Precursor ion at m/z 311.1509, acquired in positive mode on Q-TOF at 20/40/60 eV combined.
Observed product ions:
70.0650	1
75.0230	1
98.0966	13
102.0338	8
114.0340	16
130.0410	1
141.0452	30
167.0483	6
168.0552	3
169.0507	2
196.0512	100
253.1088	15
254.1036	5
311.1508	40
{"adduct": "[M+H]+", "formula": "C17H18N4O2", "smiles": "CC1CN(C(=O)c2ccn(-c3cccc(C#N)c3)n2)CCCO1"}
